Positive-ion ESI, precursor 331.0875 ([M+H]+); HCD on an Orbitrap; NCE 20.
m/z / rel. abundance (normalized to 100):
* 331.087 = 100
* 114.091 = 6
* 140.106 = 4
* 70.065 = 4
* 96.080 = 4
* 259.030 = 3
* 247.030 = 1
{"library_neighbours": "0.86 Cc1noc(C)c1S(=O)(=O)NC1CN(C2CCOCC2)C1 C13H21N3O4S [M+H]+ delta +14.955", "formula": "C14H19ClN2O3S", "precursor_ion": "C14H20ClN2O3S+", "fragments": "140.106 C8H14NO+, 114.091 C6H12NO+, 70.065 C4H8N+", "groups": "tertiary amine; sulfonamide; benzene ring; aryl chloride", "smiles": "O=S(=O)(NC1CN(C2CCOCC2)C1)c1ccccc1Cl"}
